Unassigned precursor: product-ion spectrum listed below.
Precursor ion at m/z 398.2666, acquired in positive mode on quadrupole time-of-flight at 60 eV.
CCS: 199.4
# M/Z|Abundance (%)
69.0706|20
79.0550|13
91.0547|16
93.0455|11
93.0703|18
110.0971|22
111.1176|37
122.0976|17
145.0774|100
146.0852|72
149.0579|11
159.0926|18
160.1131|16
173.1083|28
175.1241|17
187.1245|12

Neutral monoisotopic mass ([M+H]+): 398.2666 - 1.0073 = 397.2593 Da
Against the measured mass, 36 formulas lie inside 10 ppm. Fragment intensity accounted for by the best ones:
C21H31N7O +0.8 ppm, 100%
C18H32FN7O2 -2.1 ppm, 100%
C19H36N5O2P -3.4 ppm, 97%
C21H36FN3OS +7.6 ppm, 97%
C18H35N7OS -7.7 ppm, 100%
Tie-break: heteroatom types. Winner C21H31N7O (+0.8 ppm, RDBE 10); runner-up C18H32FN7O2 needs more element kinds.
Here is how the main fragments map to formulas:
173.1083 C11H13N2+, loss of C10H19N5O
146.0852 C9H10N2+, loss of C12H22N5O
145.0774 C9H9N2+, loss of C12H23N5O
111.1176 C8H15+, loss of C13H17N7O
110.0971 C7H12N+, loss of C14H20N6O
93.0703 C7H9+, loss of C14H23N7O
69.0706 C5H9+, loss of C16H23N7O
Cleaved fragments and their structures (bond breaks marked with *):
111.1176 *C1(C)CCCCCC1
110.0971 *N1CC2CCCC2(*)C1
93.0703 *C1(*)CCCCCC1
The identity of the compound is CC1(C(=O)NCC23CCCC2CN(c2ccc4nnnn4n2)C3)CCCCCC1, formula C21H31N7O.
